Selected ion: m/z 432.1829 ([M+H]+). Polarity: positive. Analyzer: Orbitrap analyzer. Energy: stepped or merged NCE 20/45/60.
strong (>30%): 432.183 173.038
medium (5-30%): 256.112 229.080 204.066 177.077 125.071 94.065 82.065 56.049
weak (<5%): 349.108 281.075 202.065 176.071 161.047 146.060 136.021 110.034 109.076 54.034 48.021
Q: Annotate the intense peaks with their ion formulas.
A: 177.077 C8H9N4O+, 173.038 C6H9N2O2S+, 109.076 C6H9N2+, 94.065 C6H8N+, 82.065 C5H8N+, 56.049 C3H6N+, 54.034 C3H4N+
Q: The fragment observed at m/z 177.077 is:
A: C8H9N4O+
Q: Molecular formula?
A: C19H25N7O3S
Q: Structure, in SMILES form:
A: Cc1nn(C)c(C)c1S(=O)(=O)N1CCC(COc2ccc3nnc(C4CC4)n3n2)C1
